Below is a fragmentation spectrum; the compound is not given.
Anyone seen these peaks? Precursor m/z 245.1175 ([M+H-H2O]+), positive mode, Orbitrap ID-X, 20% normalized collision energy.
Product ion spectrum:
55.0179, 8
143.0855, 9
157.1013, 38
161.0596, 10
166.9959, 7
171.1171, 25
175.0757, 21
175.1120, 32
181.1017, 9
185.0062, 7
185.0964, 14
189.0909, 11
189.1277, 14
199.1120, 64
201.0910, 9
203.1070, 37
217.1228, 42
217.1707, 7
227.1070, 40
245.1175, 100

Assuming [M+H-H2O]+, subtracting the adduct gives 245.1175 + 17.0033 = 262.1208 Da for the neutral.
Entry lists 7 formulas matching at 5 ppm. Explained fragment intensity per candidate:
C15H18O4 +1.1 ppm, 95%
C8H18N6O2S -1.6 ppm, 22%
C12H19FO5 -3.3 ppm, 2%
C10H19ClN4O2 +4.3 ppm, 32%
Under C15H18O4, m/z 199.1120 reads as C14H15O+; under C10H19ClN4O2 it has no valid formula.
Going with C15H18O4 here - most fragments fit it, +1.1 ppm off, RDBE 7.
Here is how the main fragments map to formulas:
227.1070 C15H15O2+, loss of water (H2O)
217.1228 C14H17O2+, loss of carbon monoxide (CO)
203.1070 C13H15O2+, loss of C2H2O
199.1120 C14H15O+, loss of formic acid (or H2O + CO) (CH2O2)
175.1120 C12H15O+, loss of C3H2O2
171.1171 C13H15+, loss of C2H2O3
157.1013 C12H13+, loss of C3H4O3
Each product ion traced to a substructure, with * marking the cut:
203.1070 *CC1=C(C)CCC2C(=C)C(=O)OC2C1(*)C
Assign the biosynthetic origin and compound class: Terpenoids; Sesquiterpenoids; Guaiane sesquiterpenoids
Occurrence, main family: Asteraceae
Identified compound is Psilostachyin B; C15H18O4; C=C1C(=O)OC2C1CCC(C)=C1CCC(=O)OC12C
